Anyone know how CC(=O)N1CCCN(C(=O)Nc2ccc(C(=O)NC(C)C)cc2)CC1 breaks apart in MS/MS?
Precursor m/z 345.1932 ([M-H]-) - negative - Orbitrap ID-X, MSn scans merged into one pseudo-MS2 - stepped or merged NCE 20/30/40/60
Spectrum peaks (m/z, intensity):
[[41.998,56%],[58.030,27%],[65.040,3%],[68.050,4%],[70.066,39%],[92.051,100%],[118.030,23%],[141.103,6%],[203.083,34%],[345.193,14%]]
